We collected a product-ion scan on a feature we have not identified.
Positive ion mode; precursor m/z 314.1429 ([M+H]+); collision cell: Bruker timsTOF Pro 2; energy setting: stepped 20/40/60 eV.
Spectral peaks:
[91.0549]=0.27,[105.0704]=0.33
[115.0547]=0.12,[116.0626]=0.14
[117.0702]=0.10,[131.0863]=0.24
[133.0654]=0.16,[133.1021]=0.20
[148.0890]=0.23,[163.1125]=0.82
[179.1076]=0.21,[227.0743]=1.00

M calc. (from [M+H]+): 314.1429 - 1.0073 = 313.1356 Da
Accurate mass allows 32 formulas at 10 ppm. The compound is C15H23NO4S (+2.7 ppm, 5 rings plus double bonds).
Peak-by-peak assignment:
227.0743 C11H15O3S+, loss of morpholine (C4H9NO)
163.1125 C11H15O+, loss of C4H9NO3S
148.0890 C10H12O+, loss of C5H12NO3S
133.1021 C10H13+, loss of C5H11NO4S
131.0863 C10H11+, loss of C5H13NO4S
117.0702 C9H9+, loss of C6H15NO4S
105.0704 C8H9+, loss of C7H15NO4S
91.0549 C7H7+, loss of C8H17NO4S; benzyl/tropylium
Which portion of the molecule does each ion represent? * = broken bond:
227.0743 *S(=O)(=O)c1cc(C(C)C)c(OC)cc1C
163.1125 *c1cc(C(C)C)c(OC)cc1C
133.1021 *c1cc(C(C)C)c(*)cc1C
131.0863 *c1cc(C(C)C)c(*)cc1C
Pretty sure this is COc1cc(C)c(S(=O)(=O)N2CCOCC2)cc1C(C)C - formula checks out as C15H23NO4S.
